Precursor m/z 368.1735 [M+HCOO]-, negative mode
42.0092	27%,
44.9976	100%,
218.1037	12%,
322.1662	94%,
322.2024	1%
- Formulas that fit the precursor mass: C10H23ClFN9 (+1.2 ppm), C15H22FN5O2 (-1.4 ppm), C18H21N5O (+2.1 ppm), C17H26ClN3O (-3.5 ppm), C10H25N7O3S (+4.1 ppm); 12 CHNOPSFCl formulas within 5 ppm
- Identify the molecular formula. C18H21N5O
- Which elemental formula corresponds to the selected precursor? C19H22N5O3-
- Assign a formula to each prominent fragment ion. 322.1662 C18H20N5O-; 218.1037 C10H12N5O-
- Structure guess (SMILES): CCn1nnnc1NCc1cccc(OCc2ccc(C)cc2)c1
- Instrument: Orbitrap ID-X
- CE: 20% (normalized)
